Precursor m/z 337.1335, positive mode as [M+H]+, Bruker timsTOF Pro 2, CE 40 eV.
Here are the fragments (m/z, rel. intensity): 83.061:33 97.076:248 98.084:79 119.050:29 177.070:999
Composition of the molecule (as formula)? C15H20N4O3S. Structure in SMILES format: Cc1cccc(-c2nc(CN3CCN(S(C)(=O)=O)CC3)no2)c1.
